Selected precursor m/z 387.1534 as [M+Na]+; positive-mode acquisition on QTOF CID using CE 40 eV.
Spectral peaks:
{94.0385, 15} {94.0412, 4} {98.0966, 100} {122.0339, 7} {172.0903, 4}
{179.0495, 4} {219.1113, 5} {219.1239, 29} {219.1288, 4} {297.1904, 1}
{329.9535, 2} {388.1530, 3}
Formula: C19H20N6O2
Smiles: Nc1nccnc1C(=O)N1CCCCCC1c1noc(-c2ccccc2)n1
